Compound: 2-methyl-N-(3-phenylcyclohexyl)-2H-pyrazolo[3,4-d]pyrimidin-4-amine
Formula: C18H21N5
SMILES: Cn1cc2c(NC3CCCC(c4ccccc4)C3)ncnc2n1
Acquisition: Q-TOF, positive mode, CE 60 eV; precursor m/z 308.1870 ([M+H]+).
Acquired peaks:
below 5%	78.035
5-30%	106.041, 115.055 [C9H7+], 117.071 [C9H9+], 123.067, 150.078 [C6H8N5+]
above 30% of base peak	91.055 [C7H7+], 133.052 [C6H5N4+]
Collision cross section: 171.7
